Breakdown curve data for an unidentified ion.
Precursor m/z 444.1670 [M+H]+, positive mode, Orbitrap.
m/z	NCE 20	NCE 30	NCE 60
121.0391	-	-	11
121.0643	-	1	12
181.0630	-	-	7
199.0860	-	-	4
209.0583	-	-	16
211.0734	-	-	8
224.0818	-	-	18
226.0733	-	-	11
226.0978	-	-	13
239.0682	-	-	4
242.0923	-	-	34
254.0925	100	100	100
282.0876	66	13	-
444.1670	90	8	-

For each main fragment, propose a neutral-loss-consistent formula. 254.0925 C14H12N3O2+; 242.0923 C13H12N3O2+; 226.0978 C13H12N3O+; 224.0818 C13H10N3O+; 209.0583 C12H7N3O+; 121.0643 C8H9O+
Chemical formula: C24H21N5O4
Which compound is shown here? 5-{[3-(3-ETHOXYPHENYL)-1,2,4-OXADIAZOL-5-YL]METHYL}-2-(3-METHOXYPHENYL)-4H,5H-PYRAZOLO[1,5-A]PYRAZIN-4-ONE
Connectivity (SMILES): CCOc1cccc(-c2noc(Cn3ccn4nc(-c5cccc(OC)c5)cc4c3=O)n2)c1
